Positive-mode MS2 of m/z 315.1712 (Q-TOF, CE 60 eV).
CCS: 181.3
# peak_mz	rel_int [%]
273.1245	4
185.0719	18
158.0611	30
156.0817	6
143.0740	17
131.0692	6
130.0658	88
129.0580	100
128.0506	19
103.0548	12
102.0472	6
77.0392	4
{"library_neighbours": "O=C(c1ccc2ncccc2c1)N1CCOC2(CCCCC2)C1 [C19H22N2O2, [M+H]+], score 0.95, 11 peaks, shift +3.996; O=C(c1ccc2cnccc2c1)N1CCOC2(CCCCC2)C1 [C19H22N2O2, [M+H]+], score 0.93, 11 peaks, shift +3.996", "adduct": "[M+H]+", "formula": "C18H22N2O3", "smiles": "CC(C)OCC1CN(C(=O)c2ccc3ncccc3c2)CCO1"}
